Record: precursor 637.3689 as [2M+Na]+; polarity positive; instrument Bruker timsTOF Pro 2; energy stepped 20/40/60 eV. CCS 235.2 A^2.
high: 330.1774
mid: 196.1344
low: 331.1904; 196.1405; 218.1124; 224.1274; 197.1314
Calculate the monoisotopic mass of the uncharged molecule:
307.1896
What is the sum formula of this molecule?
C16H25N3O3
Which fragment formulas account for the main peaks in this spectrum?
196.1344 C11H18NO2+
SMILES:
C1CCC2CC(C(=O)OC)N(Cc3nc(CCC)no3)C2C1
